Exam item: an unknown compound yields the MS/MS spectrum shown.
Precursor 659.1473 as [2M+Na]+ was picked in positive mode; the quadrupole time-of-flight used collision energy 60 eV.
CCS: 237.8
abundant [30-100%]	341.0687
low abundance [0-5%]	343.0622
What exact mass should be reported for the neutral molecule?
318.0787
Proposed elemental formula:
C14H14N4O3S
Substructure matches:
amide, benzene ring, thiazole
Structure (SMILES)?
CNC(=O)CNC(=O)c1cccc(NC(=O)c2cscn2)c1
